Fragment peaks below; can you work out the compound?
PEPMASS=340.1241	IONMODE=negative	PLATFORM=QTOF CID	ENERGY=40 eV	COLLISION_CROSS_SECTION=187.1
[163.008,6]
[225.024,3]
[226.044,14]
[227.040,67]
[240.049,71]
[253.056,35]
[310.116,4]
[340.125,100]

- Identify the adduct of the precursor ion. [M-H]-
- Determine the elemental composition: C17H19N5OS
- Putative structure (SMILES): c1ccc(-c2nsc3c(NCCN4CCOCC4)ncnc23)cc1
- Substance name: N-[2-(morpholin-4-yl)ethyl]-3-phenyl-[1,2]thiazolo[4,5-d]pyrimidin-7-amine
